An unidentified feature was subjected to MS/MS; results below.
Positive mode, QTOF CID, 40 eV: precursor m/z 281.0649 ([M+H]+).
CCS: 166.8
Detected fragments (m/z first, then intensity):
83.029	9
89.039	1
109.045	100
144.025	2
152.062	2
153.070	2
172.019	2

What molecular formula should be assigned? C14H13FO3S
Proposed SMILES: c1cc(S(C)(=O)=O)ccc1OCc1cccc(F)c1
